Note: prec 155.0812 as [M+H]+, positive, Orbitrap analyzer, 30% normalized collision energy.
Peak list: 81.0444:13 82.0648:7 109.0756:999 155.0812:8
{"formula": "C7H10N2O2", "neutral_losses": "CH2O2 (formic acid (or H2O + CO)) to 109.0756", "smiles": "CC(C)(C(=O)O)c1cnc[nH]1", "name": "2-(1H-imidazol-4-yl)-2-methylpropanoic acid"}
